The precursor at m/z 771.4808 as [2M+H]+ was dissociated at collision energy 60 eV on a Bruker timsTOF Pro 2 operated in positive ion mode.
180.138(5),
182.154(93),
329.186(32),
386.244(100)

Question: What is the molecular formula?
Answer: C22H31N3O3
Question: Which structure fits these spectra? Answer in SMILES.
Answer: O=C(CN1CCCC(CC2CCOC2)C1)Nc1cccc(C(=O)NC2CC2)c1
